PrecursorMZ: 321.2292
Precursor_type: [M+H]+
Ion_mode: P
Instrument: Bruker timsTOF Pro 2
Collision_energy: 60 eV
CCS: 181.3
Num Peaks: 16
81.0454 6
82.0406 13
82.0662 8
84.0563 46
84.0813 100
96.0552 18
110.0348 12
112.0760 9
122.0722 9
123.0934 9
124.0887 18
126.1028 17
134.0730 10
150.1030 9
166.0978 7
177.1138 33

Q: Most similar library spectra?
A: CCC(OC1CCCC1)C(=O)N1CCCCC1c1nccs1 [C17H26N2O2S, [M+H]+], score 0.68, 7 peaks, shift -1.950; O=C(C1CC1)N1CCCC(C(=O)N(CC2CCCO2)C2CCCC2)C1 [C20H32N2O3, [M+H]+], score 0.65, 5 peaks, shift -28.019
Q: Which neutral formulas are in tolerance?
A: C10H28N10S (0.0 ppm), C17H28N4O2 (+2.2 ppm), C15H33N2O3P (-3.0 ppm), C12H26F2N8 (-9.1 ppm); 12 CHNOPSFCl formulas within 10 ppm
Q: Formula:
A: C17H28N4O2
Q: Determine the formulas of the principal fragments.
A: 177.1138 C9H13N4+, 124.0887 C6H10N3+, 96.0552 C4H6N3+, 84.0813 C5H10N+, 84.0563 C3H6N3+
Q: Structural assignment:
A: CC(C)n1cc(NC(=O)C2CCCN(C(=O)C(C)(C)C)C2)cn1
Q: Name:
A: 1-(2,2-dimethylpropanoyl)-N-[1-(propan-2-yl)-1H-pyrazol-4-yl]piperidine-3-carboxamide
